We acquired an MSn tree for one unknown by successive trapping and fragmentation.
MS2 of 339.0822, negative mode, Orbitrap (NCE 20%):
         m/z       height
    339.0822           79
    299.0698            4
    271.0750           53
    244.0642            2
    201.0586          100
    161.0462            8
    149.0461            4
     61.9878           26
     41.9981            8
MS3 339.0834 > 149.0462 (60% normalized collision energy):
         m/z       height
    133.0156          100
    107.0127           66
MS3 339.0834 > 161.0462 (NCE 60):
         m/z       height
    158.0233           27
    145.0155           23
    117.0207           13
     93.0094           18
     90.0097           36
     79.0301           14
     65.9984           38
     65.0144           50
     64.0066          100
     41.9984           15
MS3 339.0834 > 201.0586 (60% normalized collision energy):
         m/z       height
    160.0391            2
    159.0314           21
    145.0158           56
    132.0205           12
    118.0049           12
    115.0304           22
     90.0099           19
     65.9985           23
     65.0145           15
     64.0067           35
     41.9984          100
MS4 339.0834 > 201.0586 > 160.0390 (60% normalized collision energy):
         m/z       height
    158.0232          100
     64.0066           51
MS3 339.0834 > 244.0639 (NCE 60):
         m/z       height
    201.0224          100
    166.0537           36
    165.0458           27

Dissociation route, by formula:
C15H14ClF2N4O- -(C9H9ClF2)-> C6H5N4O-
C15H14ClF2N4O- -(C8H9ClF2)-> C7H5N4O-
What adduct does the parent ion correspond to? [M-H]-. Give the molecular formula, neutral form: C15H15ClF2N4O. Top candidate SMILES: Cn1ncc(NC(=O)N2CC(c3ccc(Cl)cc3)C2)c1C(F)F. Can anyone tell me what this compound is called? 3-(4-chlorophenyl)-N-[5-(difluoromethyl)-1-methyl-1H-pyrazol-4-yl]azetidine-1-carboxamide.
